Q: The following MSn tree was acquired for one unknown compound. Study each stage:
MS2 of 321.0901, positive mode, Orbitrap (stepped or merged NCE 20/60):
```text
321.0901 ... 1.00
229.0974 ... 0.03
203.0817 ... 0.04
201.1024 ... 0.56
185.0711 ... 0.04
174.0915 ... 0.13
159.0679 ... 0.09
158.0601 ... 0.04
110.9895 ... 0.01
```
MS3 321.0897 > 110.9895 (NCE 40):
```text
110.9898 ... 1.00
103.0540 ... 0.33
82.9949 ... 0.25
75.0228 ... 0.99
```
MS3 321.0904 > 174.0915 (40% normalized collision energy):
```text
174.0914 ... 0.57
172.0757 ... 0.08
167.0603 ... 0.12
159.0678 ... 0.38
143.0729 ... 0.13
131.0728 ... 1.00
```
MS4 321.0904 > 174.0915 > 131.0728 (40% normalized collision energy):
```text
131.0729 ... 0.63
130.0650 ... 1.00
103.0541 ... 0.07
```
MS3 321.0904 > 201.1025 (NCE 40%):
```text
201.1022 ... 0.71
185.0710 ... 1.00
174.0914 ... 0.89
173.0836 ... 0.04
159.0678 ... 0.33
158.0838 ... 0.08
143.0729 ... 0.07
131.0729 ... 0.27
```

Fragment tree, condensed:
C15H17N2O4S+ -(C3H4O3S)-> C12H13N2O+
Identify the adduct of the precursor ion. [M+H]+
What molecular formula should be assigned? C15H16N2O4S
Top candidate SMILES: n1ccc(C(=O)NC2CCS(=O)(=O)C2)c2cc(OC)ccc12
